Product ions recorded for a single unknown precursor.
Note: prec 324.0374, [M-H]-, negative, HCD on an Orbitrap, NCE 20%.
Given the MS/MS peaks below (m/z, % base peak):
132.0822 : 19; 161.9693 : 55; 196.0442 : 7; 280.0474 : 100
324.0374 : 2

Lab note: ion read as [M-H]-, so M = 324.0374 + 1.0073 = 325.0447 Da.
Mass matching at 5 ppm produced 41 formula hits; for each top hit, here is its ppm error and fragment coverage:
C10H12FNO10 +0.5 ppm, 96%
C14H15NO4S2 +1.3 ppm, 100%
C11H11ClF3N3O3 +1.8 ppm, 96%
C9H16ClN5O2S2 +3.9 ppm, 100%
C8H16N5O3PS2 +4.5 ppm, 100%
Candidate C14H15NO4S2 preferred (+1.3 ppm, RDBE 8); candidates such as C9H16ClN5O2S2 achieve the same coverage only with more heteroatom kinds.
Product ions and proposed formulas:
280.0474 C13H14NO2S2-, loss of carbon dioxide (CO2)
196.0442 C9H10NO2S-, loss of C5H4O2S
161.9693 C4H4NO2S2-, loss of C10H10O2
132.0822 C9H10N-, loss of C5H4O4S2
Assign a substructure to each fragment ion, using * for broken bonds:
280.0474 *Cc1ccc(CCNS(=O)(=O)c2ccsc2)cc1
196.0442 *Cc1ccc(CCNS(*)(=O)=O)cc1
161.9693 *NS(=O)(=O)c1ccsc1
132.0822 *Cc1ccc(CCN*)cc1
Annotation: O=C(O)Cc1ccc(CCNS(=O)(=O)c2ccsc2)cc1, C14H15NO4S2
